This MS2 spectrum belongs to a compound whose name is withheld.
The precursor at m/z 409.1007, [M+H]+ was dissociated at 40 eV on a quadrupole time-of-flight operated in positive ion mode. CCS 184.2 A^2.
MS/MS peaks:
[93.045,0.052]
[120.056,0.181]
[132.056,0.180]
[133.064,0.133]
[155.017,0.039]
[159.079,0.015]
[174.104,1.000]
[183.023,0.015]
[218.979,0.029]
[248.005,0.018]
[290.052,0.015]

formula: C17H20N4O4S2
smiles: n12ccccc1nnc2C(CCC)NS(=O)(=O)c1cccc(S(C)(=O)=O)c1
